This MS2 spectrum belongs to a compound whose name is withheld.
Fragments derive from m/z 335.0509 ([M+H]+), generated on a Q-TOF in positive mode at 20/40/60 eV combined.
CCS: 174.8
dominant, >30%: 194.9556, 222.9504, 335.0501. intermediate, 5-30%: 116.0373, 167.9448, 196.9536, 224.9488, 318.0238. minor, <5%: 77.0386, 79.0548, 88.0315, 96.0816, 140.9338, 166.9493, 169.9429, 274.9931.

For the [M+H]+ case the neutral comes to 335.0509 - 1.0073 = 334.0436 Da.
The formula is C14H15BrN4O (+2.1 ppm, RDBE 9).
Explained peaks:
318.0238 C14H13BrN3O+, loss of ammonia (H3N)
274.9931 C11H8BrN4+, loss of C3H8O
222.9504 C8H4BrN2O+, loss of C6H12N2
194.9556 C7H4BrN2+, loss of C7H12N2O
116.0373 C7H4N2+, loss of C7H12BrN2O
96.0816 C6H10N+, loss of C8H6BrN3O
Which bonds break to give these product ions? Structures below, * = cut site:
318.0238 *C12CCC1CN(C(=O)c1ccc3c(Br)cnn3c1)C2
222.9504 *C(=O)c1ccc2c(Br)cnn2c1
194.9556 *c1ccc2c(Br)cnn2c1
116.0373 *c1ccc2c(*)cnn2c1
The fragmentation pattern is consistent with NC12CCC1CN(C(=O)c1ccc3c(Br)cnn3c1)C2, formula C14H15BrN4O.
